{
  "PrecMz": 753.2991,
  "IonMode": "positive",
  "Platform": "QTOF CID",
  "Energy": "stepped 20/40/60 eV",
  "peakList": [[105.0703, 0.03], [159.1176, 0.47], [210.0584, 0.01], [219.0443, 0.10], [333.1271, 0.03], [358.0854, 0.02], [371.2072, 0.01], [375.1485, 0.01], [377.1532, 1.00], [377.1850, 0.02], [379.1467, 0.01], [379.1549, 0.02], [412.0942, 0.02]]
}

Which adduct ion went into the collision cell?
[2M+H]+
Which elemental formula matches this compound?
C19H24N2O4S
Which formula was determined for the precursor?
C38H49N4O8S2+
Which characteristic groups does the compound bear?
amide; sulfonamide; benzene ring; furan
Please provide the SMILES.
Cc1cccc(C2(NC(=O)c3coc(S(=O)(=O)N(C)C)c3)CCCC2)c1
